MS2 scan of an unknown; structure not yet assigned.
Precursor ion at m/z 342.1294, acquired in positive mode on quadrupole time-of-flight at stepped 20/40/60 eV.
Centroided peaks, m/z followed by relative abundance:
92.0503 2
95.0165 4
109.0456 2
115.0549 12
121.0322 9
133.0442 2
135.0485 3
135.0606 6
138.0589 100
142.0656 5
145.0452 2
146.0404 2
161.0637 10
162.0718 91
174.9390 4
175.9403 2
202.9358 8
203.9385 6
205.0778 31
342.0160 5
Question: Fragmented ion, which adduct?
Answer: [M+H]+
Question: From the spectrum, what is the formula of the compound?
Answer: C15H20FN3O3S
Question: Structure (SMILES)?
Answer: CC(CS(C)(=O)=O)NC(=O)NCCc1c[nH]c2ccc(F)cc12
